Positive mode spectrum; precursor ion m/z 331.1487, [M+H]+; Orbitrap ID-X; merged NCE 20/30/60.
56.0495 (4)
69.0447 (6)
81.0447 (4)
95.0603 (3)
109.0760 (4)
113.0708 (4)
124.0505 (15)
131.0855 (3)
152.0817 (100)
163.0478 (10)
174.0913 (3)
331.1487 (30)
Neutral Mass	330.1416
Formula	C13H17F3N6O
Groups	urea; pyrazole; trifluoromethyl
Smiles	N(C(=O)NCc1cc(C(F)(F)F)nn1C)c1cn(C)nc1CC
Name	3-(3-ethyl-1-methyl-1H-pyrazol-4-yl)-1-{[1-methyl-3-(trifluoromethyl)-1H-pyrazol-5-yl]methyl}urea
